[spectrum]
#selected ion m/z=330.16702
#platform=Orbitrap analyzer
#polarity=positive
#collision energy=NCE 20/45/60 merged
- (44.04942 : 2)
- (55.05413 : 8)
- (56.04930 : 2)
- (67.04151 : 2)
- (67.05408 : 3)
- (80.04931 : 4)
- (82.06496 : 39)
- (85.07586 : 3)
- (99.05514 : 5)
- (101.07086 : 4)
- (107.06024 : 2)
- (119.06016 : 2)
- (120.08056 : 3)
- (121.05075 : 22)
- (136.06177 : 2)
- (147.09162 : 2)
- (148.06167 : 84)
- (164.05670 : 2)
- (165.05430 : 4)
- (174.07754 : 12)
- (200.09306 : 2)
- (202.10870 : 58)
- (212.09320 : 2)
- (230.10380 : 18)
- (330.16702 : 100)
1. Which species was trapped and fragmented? [M+H]+
2. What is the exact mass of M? 329.1600
3. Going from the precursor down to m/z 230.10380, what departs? C4H8N2O
4. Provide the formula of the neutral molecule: C15H19N7O2
5. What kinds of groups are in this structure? amide, lactam, aniline nitrogen, piperidine, piperazine
6. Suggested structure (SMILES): O=C1CN(C(=O)C2CCN(c3ccc4nncn4n3)CC2)CCN1
